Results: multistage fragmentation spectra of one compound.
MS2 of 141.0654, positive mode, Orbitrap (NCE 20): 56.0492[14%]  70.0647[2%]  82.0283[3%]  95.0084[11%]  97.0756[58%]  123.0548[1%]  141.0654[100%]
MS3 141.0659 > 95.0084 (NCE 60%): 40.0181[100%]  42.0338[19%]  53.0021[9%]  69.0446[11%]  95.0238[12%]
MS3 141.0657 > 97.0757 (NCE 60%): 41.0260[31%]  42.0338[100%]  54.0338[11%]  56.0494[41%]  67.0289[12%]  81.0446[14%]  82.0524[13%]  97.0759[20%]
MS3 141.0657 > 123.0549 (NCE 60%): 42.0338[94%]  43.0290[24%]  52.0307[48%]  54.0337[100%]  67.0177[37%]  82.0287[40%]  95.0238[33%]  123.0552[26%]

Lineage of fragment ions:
C6H9N2O2+ -(CO2)-> C5H9N2+
C6H9N2O2+ -(H2O)-> C6H7N2O+
{"adduct": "[M+H]+", "formula": "C6H8N2O2", "smiles": "Cc1nn(C)cc1C(=O)O"}
